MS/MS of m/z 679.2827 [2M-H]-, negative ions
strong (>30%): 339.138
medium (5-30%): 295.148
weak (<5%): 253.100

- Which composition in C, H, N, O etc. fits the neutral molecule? C16H24N2O4S
- For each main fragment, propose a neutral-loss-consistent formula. 339.138 C16H23N2O4S-; 295.148 C15H23N2O2S-
- What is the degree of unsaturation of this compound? 6
- Please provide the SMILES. CCCS(=O)(=O)NC1CCN(Cc2ccc(C(=O)O)cc2)CC1
- Instrument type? Bruker timsTOF Pro 2
- Which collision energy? 40 eV
- Collision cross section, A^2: 252.9
